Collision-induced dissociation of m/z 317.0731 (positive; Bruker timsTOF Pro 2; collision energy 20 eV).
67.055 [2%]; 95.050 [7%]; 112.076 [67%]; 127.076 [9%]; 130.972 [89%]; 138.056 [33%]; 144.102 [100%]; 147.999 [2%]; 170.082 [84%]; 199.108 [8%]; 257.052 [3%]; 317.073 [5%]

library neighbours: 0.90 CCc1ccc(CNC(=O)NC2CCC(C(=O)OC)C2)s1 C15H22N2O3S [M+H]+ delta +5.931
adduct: [M+H]+
formula: C13H17ClN2O3S
groups: ester; methoxy; urea; thiophene; aryl chloride
smiles: C1(C(=O)OC)CCC(NC(=O)NCc2ccc(Cl)s2)C1
